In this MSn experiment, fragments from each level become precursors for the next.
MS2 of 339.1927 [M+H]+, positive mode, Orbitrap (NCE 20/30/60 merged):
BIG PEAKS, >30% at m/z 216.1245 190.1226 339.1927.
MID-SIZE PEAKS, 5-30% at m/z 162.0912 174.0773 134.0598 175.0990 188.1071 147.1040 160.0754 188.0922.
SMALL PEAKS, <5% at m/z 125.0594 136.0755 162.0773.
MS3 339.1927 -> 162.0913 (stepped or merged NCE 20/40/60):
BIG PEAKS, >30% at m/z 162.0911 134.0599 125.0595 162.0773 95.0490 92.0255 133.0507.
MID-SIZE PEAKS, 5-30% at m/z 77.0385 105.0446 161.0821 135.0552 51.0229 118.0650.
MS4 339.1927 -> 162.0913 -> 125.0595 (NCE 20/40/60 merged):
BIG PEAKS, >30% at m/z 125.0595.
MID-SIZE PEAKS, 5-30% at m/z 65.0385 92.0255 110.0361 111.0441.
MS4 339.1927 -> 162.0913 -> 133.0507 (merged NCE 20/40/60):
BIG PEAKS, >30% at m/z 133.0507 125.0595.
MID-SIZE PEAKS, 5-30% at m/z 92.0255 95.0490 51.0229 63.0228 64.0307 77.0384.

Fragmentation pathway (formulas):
C18H23N6O+ -(C8H11N5)-> C10H12NO+
Molecular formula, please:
C18H22N6O
SMILES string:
c12ncnc(NC3CCCN(c4cccc(OC)c4)C3)c1cnn2C
